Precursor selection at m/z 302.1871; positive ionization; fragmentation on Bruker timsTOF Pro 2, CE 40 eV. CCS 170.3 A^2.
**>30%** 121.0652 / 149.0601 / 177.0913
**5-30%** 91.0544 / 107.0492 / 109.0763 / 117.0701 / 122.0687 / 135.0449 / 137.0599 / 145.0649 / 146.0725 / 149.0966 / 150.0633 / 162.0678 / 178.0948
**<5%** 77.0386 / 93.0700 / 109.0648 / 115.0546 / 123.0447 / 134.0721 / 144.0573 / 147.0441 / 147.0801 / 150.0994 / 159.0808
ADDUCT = [M+H]+
CANDIDATE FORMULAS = C17H23N3O2 (+2.6 ppm), C12H23F4N3O (+7.0 ppm), C14H27N3O2S (-8.5 ppm); 15 CHNOPSFCl formulas within 10 ppm
FORMULA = C17H23N3O2
FRAGMENTS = 177.0913 C11H13O2+; 149.0966 C10H13O+; 149.0601 C9H9O2+; 121.0652 C8H9O+; 117.0701 C9H9+; 109.0763 C6H9N2+; 107.0492 C7H7O+; 91.0544 C7H7+
DIAGNOSTIC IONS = 91.0544 = benzyl/tropylium
SMILES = COc1ccc2c(c1)C(NCCCn1cccn1)CCCO2
